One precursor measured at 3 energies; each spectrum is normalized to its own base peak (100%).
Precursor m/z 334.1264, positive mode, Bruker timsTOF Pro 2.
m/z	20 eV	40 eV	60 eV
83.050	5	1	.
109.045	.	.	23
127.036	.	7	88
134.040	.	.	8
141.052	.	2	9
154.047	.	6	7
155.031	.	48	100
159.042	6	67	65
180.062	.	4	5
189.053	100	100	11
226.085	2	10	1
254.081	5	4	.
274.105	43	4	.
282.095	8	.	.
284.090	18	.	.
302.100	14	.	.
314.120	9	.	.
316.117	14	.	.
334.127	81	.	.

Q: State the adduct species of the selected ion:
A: [M+H]+
Q: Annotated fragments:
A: 316.117 C15H17F3NO3+; 302.100 C14H15F3NO3+; 284.090 C14H13F3NO2+; 274.105 C13H15F3NO2+; 189.053 C9H8F3O+; 159.042 C8H6F3+
Q: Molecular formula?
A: C15H18F3NO4
Q: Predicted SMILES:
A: COC(C(=O)NC1COCCC1O)c1ccccc1C(F)(F)F
